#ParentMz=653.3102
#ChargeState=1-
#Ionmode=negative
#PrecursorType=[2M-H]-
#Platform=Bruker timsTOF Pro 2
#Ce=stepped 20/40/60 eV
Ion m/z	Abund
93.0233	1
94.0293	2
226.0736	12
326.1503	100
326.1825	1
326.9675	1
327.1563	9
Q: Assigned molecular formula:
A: C18H21N3O3
Q: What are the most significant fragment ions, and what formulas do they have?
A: 326.1503 C18H20N3O3-
Q: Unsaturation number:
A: 10
Q: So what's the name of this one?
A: 6-hydroxy-N-[2-(morpholin-4-yl)-1-phenylethyl]pyridine-3-carboxamide
Q: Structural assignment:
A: O=C(NC(CN1CCOCC1)c1ccccc1)c1ccc(O)nc1
